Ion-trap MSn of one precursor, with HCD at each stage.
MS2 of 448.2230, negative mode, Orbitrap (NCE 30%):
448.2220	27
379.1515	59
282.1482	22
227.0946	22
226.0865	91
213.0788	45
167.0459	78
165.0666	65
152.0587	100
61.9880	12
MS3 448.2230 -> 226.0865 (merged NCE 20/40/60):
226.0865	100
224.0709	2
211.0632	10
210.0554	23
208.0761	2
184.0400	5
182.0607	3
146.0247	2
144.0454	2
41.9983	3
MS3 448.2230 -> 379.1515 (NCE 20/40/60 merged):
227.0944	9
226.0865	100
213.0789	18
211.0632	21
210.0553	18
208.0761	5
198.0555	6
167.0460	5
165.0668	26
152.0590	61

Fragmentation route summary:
C26H30N3O4- -(C12H18N2O2)-> C14H12NO2-
C26H30N3O4- -(C5H9)-> C21H21N3O4-
Adduct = [M-H]-
Formula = C26H31N3O4
Class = Organoheterocyclic compounds > Benzopyrans > 1-benzopyrans
Smiles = C=CC(C)(C)C1(CC2NC(=O)C3CCCN3C2=O)C(=O)Nc2cc3c(cc21)C=CC(C)(C)O3
Name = Asperversiamide H
